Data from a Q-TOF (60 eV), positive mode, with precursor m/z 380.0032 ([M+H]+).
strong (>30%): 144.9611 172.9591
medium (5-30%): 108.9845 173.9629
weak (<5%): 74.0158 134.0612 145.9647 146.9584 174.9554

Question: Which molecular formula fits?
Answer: C16H11Cl2N3O2S
Question: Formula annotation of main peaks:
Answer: 144.9611 C6H3Cl2+, 108.9845 C6H2Cl+
Question: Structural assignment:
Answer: O(C)c1ccc(-c2nsc(NC(=O)c3cc(Cl)ccc3Cl)n2)cc1
